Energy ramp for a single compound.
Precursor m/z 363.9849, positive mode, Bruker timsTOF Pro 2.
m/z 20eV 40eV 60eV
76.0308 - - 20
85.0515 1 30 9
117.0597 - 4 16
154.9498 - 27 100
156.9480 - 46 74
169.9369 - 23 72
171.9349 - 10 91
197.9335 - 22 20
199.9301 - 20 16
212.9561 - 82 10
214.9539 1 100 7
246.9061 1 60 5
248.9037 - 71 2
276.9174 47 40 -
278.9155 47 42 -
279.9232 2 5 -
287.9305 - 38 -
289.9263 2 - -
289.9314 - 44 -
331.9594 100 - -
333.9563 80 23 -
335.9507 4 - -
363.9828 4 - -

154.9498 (C6H4Br+) becomes the base peak at high energy, while 331.9594 (C11H11BrNO4S+) holds that role at low energy.
adduct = [M+H]+
formula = C12H14BrNO5S
smiles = COC(=O)c1cc(Br)ccc1S(=O)(=O)N1CCOCC1
